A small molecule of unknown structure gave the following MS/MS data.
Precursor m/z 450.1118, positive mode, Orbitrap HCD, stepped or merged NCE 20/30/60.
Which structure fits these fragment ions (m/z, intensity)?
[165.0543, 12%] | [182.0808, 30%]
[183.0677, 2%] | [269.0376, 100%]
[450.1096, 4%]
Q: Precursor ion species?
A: [M+H]+
Q: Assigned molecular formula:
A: C23H19N3O5S
Q: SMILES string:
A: COc1cccc(OC)c1C(=O)NC(=S)Nc1ccc(-c2nc3ccccc3o2)c(O)c1
